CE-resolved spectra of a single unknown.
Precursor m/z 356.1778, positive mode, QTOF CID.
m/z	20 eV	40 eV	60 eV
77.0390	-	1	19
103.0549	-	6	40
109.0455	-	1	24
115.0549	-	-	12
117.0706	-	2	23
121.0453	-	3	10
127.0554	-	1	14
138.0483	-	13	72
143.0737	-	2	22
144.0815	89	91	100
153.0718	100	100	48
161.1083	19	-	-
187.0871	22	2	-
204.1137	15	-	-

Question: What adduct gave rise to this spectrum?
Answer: [M+H]+
Question: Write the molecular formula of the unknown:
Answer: C20H22FN3O2
Question: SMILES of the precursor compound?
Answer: COc1ccc(C(C)NC(=O)NCCc2c[nH]c3ccccc23)cc1F
